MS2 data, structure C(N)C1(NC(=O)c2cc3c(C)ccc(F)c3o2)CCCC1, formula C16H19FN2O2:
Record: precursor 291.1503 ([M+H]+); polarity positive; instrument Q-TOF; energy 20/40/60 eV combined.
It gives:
{"mz": [79.0556, 81.0711, 101.0396, 121.0458, 123.0614, 151.0562, 177.0357, 194.0620, 206.0621, 274.1247, 291.1513], "abundance": [6, 10, 7, 30, 5, 2, 84, 28, 11, 100, 10]}
Ion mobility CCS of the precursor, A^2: 174.5
